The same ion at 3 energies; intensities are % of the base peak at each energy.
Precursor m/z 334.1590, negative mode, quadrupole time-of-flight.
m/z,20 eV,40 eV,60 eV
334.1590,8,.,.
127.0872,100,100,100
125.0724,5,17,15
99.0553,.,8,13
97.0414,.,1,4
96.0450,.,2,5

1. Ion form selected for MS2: [M-H]-
2. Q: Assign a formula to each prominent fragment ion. 127.0872 C6H11N2O-, 125.0724 C6H9N2O-, 99.0553 C4H7N2O-
3. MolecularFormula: C17H25N3O2S
4. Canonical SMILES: CNC(=O)C1CCCN1C(=O)NCc1cc2c(s1)CCCCC2
